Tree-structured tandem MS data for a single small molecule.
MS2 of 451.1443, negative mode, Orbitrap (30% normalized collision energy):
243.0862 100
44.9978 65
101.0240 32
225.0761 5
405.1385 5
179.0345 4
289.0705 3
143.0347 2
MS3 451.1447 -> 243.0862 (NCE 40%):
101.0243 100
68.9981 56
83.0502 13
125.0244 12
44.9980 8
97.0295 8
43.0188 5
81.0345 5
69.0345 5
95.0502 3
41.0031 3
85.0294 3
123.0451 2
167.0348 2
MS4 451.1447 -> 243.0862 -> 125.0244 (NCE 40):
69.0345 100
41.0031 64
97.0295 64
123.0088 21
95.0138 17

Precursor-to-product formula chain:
C18H27O13- -(C7H12O7)-> C11H15O6- -(C5H10O3)-> C6H5O3-
Give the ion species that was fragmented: [M+HCOO]-
Determine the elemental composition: C17H26O11
Chemical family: Lipids and lipid-like molecules > Prenol lipids > Terpene glycosides
From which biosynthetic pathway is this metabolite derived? Terpenoids > Monoterpenoids > Iridoids monoterpenoids
Q: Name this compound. Shanzhiside methyl ester
SMILES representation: C(O)C1OC(OC2OC=C(C(=O)OC)C3C(O)CC(C)(O)C23)C(O)C(O)C1O
